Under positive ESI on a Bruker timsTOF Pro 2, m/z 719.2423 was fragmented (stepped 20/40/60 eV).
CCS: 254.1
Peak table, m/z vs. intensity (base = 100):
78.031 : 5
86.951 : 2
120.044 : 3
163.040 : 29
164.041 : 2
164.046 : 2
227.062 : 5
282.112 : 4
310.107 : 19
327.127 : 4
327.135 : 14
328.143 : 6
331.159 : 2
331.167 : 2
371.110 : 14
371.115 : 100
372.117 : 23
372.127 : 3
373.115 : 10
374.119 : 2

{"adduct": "[2M+Na]+", "formula": "C16H20N4O3S", "smiles": "CC(C)S(=O)(=O)CC(=O)N1CC(n2cc(-c3ccccc3)nn2)C1"}
